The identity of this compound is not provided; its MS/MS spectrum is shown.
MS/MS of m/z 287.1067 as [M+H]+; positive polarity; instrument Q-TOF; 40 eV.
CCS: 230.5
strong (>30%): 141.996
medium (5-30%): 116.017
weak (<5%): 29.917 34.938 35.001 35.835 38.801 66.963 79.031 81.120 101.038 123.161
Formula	C12H18N2O4S
Smiles	COc1cc(C(=O)N(CCC(=O)O)CC(C)C)sn1
Name	3-[1-(3-methoxy-1,2-thiazol-5-yl)-N-(2-methylpropyl)formamido]propanoic acid
